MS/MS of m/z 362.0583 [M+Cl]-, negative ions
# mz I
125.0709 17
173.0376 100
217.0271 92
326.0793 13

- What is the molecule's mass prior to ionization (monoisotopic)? 327.0889
- Formula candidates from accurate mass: C13H17N3O5S (0.0 ppm), C13H15ClFN5O2 (-2.8 ppm), C10H18FN3O6S (-3.5 ppm), C14H13N7OS (-4.1 ppm), C15H18ClNO5 (+4.7 ppm); 34 CHNOPSFCl formulas within 5 ppm
- What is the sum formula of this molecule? C13H17N3O5S
- Annotated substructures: ester; sulfonamide
- Substance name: (3,5-DIMETHYL-4-ISOXAZOLYL)METHYL 2-ETHYL-5-METHYL-2H-1,2,6-THIADIAZINE-4-CARBOXYLATE 1,1-DIOXIDE
- Structure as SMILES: CCN1C=C(C(=O)OCc2c(C)noc2C)C(C)=NS1(=O)=O
- Instrument: Orbitrap ID-X
- Which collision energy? NCE 20%
